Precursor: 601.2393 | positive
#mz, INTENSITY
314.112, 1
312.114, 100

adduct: [2M+Na]+
formula: C15H19N3OS
precursor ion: C30H38N6NaO2S2+
instrument: Bruker timsTOF Pro 2
collision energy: 20 eV
ccs: 236.2
